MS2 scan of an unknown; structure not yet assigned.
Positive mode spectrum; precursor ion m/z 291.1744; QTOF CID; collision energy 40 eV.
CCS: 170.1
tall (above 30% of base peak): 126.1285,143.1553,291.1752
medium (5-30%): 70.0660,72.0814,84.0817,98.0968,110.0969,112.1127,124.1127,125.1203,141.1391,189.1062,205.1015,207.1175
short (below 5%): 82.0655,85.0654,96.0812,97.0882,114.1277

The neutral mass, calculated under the [M+H]+ assumption, is 291.1744 - 1.0073 = 290.1671 Da.
Mass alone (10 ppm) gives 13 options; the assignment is C13H26N2O3S, error +2.4 ppm, RDBE 2.
With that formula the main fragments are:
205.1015 C8H17N2O2S+, loss of C5H10O
143.1553 C8H19N2+, loss of C5H8O3S
141.1391 C8H17N2+, loss of C5H10O3S
126.1285 C8H16N+, loss of C5H11NO3S
112.1127 C7H14N+, loss of C6H13NO3S
110.0969 C7H12N+, loss of C6H15NO3S
98.0968 C6H12N+, loss of C7H15NO3S
84.0817 C5H10N+, loss of C8H17NO3S; tetrahydropyridinium (piperidine type)
72.0814 C4H10N+, loss of C9H17NO3S
Which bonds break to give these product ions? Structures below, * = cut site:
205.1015 *S(=O)(=O)NCC1CCCN(CC)C1
143.1553 *NCC1CCCN(CC)C1
141.1391 *NCC1CCCN(CC)C1
126.1285 *CC1CCCN(CC)C1
Thus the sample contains N-[(1-ethylpiperidin-3-yl)methyl]-2-methyloxolane-3-sulfonamide (C13H26N2O3S), drawn as CCN1CCCC(CNS(=O)(=O)C2CCOC2C)C1.
